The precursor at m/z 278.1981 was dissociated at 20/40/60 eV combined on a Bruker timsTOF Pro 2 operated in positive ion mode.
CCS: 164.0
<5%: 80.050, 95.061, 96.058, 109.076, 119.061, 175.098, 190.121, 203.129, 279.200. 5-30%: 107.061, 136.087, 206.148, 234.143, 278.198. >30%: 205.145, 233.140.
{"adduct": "[M+H]+", "formula": "C14H23N5O", "rdbe": "6", "smiles": "c1(C)cc(N(C)C)nc(N2CCCC2C(=O)N(C)C)n1"}
